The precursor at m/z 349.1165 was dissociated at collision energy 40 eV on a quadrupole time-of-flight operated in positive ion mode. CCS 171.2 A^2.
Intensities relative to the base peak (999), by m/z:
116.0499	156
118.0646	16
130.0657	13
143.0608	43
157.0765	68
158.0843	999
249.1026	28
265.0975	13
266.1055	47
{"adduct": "[M+H]+", "formula": "C18H15F3N2O2", "smiles": "n1c(COc2ccccc2OCC(F)(F)F)nc(C)c2ccccc12", "name": "4-methyl-2-{[2-(2,2,2-trifluoroethoxy)phenoxy]methyl}quinazoline"}
